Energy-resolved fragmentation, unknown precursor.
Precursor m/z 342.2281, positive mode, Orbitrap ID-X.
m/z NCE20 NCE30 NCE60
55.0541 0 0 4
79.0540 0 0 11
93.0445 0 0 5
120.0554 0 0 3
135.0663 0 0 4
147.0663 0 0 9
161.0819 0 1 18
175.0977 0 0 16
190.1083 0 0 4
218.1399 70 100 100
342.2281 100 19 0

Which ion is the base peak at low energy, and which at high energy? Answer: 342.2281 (C19H28N5O+) and 218.1399 (C11H16N5+), respectively.
Q: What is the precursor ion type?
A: [M+H]+
Q: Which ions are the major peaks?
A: 218.1399 C11H16N5+; 175.0977 C9H11N4+; 161.0819 C8H9N4+; 79.0540 C6H7+
Q: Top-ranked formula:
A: C19H27N5O
Q: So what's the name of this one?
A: 3-CYCLOPENTYL-1-(4-{[1,2,4]TRIAZOLO[4,3-A]PYRIDIN-3-YL}-1,4-DIAZEPAN-1-YL)PROPAN-1-ONE
Q: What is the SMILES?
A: O=C(CCC1CCCC1)N1CCCN(c2nnc3ccccn23)CC1
